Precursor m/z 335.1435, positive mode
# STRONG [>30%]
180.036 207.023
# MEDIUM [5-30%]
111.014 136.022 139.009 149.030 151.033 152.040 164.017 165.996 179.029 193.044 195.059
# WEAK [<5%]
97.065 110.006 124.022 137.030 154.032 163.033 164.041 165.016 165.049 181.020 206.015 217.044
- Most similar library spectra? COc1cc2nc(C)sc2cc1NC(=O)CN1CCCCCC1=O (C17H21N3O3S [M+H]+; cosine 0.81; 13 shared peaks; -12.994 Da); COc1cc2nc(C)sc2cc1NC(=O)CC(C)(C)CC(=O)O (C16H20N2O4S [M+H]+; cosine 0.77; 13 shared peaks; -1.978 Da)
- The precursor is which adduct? [M+H]+
- Top-ranked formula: C17H22N2O3S
- Identify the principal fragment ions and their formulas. 193.044 C9H9N2OS+, 180.036 C8H8N2OS+, 152.040 C7H8N2S+
- Rings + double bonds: 8
- Functional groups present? amide, methoxy, benzene ring, thiazole
- Proposed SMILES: C(CC(=O)Nc1cc2sc(C)nc2cc1OC)C1CCCOC1
- Instrument: Bruker timsTOF Pro 2
- CE: 60 eV
- CCS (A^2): 186.9
